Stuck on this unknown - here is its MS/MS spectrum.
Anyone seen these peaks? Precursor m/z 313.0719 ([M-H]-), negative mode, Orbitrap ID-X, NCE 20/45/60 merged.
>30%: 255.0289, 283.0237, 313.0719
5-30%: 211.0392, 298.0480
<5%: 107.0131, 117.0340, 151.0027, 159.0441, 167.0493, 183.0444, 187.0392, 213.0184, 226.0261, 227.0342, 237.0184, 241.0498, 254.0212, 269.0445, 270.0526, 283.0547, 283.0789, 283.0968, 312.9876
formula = C17H14O6
np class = Shikimates and Phenylpropanoids > Flavonoids > Flavonols
smiles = COc1ccc(-c2oc3cc(O)cc(O)c3c(=O)c2OC)cc1
name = Ermanin
reported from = Tanacetum microphyllum, Agnorhiza bolanderi, Zingiber zerumbet and others
